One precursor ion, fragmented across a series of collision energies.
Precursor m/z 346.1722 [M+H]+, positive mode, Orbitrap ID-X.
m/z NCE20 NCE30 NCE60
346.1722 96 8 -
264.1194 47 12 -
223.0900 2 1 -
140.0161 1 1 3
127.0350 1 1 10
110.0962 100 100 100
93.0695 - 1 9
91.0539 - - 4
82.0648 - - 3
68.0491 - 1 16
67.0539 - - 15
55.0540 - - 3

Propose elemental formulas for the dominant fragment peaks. 264.1194 C15H16F2NO+, 127.0350 C7H5F2+, 110.0962 C7H12N+, 68.0491 C4H6N+, 67.0539 C5H7+
MolecularFormula: C19H21F2N3O
Q: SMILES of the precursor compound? Cc1cnn(C2CC3CCC(C2)N3C(=O)Cc2ccc(F)cc2F)c1
